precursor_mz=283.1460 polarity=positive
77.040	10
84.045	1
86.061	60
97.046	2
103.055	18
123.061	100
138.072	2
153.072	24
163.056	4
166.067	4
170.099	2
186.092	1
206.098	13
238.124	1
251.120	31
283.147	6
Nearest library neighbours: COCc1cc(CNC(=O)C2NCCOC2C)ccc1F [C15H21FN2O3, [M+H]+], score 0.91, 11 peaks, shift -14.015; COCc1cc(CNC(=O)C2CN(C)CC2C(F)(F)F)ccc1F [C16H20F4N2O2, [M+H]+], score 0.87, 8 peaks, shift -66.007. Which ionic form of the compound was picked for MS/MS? [M+H]+. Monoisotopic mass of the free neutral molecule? 282.1380. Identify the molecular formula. C14H19FN2O3. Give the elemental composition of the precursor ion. C14H20FN2O3+. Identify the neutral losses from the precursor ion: CH4O (methanol) to 251.120. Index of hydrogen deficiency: 6. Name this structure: N-{[4-fluoro-3-(methoxymethyl)phenyl]methyl}morpholine-3-carboxamide. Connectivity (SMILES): COCc1cc(CNC(=O)C2COCCN2)ccc1F. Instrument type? Bruker timsTOF Pro 2. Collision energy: stepped 20/40/60 eV. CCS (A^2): 159.0.
